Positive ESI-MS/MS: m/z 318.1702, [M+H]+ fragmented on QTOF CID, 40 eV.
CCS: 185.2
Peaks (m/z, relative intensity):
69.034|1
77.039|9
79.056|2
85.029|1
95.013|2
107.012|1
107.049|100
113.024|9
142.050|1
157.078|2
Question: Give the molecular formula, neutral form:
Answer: C18H23NO4
Question: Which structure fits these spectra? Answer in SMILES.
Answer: c1cc(OC2CCCCC2)ccc1CNC(=O)C1(C(=O)O)CC1
